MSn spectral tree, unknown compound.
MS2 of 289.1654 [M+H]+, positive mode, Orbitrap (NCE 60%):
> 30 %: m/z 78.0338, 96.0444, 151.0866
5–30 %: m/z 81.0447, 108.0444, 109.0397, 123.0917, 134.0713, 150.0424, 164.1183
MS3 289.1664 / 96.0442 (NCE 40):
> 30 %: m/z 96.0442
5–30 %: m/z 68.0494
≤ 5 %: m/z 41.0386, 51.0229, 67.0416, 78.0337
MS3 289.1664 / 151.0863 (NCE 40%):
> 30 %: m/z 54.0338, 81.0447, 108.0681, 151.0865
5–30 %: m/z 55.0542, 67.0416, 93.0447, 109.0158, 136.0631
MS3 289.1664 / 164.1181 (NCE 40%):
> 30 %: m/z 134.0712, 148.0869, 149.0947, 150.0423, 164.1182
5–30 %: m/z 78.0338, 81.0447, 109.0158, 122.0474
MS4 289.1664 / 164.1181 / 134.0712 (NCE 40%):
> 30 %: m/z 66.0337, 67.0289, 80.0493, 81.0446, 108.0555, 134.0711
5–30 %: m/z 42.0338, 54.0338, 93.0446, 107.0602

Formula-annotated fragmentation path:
C15H21N4O2+, minus C10H15N3O gives C5H6NO+
C15H21N4O2+, minus C7H10N2O gives C8H11N2O+
C15H21N4O2+, minus C6H7NO2 gives C9H14N3+, minus C2H6 gives C7H8N3+
- Chemical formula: C15H20N4O2
- Molecular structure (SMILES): COc1cccnc1N(C)C(=O)c1cc(C(C)C)nn1C
